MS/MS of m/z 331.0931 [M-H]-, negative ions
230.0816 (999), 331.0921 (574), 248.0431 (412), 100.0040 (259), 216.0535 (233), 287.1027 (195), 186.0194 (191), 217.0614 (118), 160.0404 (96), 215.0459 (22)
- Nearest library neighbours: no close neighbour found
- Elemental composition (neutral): C16H16N2O6
- Note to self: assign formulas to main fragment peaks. 287.1027 C15H15N2O4-, 248.0431 C11H8N2O5-, 230.0816 C13H12NO3-, 216.0535 C11H8N2O3-, 100.0040 C3H2NO3-
- To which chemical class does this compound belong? Amino acids, peptides, and analogues
- SMILES: O=C(O)CNC(=O)c1c(O)c2ccccc2n(OCC2CC2)c1=O
- What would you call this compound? Desidustat
- Which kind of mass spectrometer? Orbitrap ID-X
- Collision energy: NCE 15
